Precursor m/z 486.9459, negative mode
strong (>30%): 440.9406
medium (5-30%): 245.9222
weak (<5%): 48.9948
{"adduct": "[M+HCOO]-", "formula": "C16H15BrN2O2S3", "fragments": "440.9406 C16H14BrN2O2S3-; 245.9222 C7H5BrNO2S-", "smiles": "c1(-c2csc(C)n2)cc(S(=O)(=O)NCc2ccc(Br)cc2)c(C)s1", "name": "N-[(4-bromophenyl)methyl]-2-methyl-5-(2-methyl-1,3-thiazol-4-yl)thiophene-3-sulfonamide", "instrument": "Orbitrap ID-X", "collision_energy": "15% (normalized)"}
